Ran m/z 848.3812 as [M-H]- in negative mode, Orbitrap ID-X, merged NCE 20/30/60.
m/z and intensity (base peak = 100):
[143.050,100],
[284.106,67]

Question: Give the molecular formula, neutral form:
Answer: C46H55N7O7S
Question: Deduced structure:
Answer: C1COCCN1CCn1c(C(=O)O)c(CCCOc2cccc3ccccc23)c2cccc(-c3c(C)nn(C)c3COc3ccc(N4CCN(S(=O)(=O)N(C)C)CC4)cc3)c21
